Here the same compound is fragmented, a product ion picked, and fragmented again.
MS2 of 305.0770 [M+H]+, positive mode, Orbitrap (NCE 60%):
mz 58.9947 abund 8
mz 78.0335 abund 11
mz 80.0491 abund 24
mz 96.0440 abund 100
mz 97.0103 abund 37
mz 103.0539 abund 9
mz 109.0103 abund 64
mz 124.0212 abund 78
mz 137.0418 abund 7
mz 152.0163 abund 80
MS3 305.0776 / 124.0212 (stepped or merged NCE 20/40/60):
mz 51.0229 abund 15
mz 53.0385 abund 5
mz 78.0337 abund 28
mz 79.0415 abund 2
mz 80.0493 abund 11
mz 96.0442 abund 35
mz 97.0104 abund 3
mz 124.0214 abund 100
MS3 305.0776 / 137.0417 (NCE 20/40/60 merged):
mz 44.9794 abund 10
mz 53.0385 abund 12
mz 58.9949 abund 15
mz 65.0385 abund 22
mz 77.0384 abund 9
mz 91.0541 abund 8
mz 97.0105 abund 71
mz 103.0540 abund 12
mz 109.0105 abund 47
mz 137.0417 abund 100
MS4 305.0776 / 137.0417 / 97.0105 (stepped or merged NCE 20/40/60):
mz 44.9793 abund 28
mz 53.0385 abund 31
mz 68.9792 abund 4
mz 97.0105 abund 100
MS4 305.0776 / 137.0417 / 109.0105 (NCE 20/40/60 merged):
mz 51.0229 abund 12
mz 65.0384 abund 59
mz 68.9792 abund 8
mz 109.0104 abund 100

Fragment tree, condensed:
C15H17N2OS2+, minus C9H11NOS gives C6H6NS+
C15H17N2OS2+, minus C7H8N2OS gives C8H9S+, minus C3H4 gives C5H5S+
C15H17N2OS2+, minus C7H8N2OS gives C8H9S+, minus C2H4 gives C6H5S+
FORMULA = C15H16N2OS2
NAME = 2-(methylsulfanyl)-N-{[1-(thiophen-3-yl)cyclopropyl]methyl}pyridine-3-carboxamide
SMILES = CSc1ncccc1C(=O)NCC1(c2ccsc2)CC1
